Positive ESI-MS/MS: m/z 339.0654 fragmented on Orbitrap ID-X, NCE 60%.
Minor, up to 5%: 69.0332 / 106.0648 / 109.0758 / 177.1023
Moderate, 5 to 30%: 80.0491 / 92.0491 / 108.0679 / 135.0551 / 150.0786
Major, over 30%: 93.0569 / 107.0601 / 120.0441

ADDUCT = [M+H]+
NEUTRAL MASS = 338.0589
PRECURSOR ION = C16H17Cl2N2O2+
FRAGMENTS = 120.0441 C7H6NO+, 107.0601 C6H7N2+, 93.0569 C6H7N+
FORMULA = C16H16Cl2N2O2
RDBE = 9
GROUPS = amide; benzene ring; pyridine; aryl chloride
SMILES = O=C(CCCOc1ccc(Cl)cc1Cl)NCc1ccncc1
